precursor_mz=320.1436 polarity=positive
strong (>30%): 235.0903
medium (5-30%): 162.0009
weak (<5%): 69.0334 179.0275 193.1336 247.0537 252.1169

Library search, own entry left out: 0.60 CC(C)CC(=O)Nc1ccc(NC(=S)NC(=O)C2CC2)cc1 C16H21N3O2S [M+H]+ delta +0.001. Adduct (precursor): [M+H]+. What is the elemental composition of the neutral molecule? C16H21N3O2S. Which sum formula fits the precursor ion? C16H22N3O2S+. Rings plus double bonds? 8. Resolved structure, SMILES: CCN(CC)C(=O)c1cccc(NC(=S)NC(=O)C2CC2)c1. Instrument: Orbitrap ID-X. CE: NCE 30.
